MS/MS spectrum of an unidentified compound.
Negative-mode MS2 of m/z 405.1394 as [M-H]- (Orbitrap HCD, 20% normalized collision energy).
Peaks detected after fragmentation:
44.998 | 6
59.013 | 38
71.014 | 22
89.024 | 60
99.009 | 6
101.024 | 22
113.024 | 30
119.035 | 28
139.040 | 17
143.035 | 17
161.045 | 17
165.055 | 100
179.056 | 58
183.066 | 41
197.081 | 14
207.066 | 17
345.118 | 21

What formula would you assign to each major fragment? 179.056 C6H11O6-; 165.055 C9H9O3-; 89.024 C3H5O3-. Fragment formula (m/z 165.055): C9H9O3-. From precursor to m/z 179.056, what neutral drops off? C11H14O5. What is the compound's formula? C17H26O11. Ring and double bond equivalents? 5. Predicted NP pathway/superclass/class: Terpenoids; Monoterpenoids. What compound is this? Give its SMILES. CC(=O)OC1(C)CC(O)C2(O)C=COC(OC3OC(CO)C(O)C(O)C3O)C12. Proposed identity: 8-O-Acetylharpagide.
